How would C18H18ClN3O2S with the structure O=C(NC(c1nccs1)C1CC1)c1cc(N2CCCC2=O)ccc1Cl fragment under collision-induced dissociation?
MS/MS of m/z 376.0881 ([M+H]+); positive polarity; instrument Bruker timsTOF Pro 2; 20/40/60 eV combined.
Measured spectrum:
#Mass,I(rel) [%]
138.038,100.0
123.014,24.2
136.022,22.8
222.032,7.7
376.089,4.7
98.007,4.4
194.038,3.6
CCS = 188.1
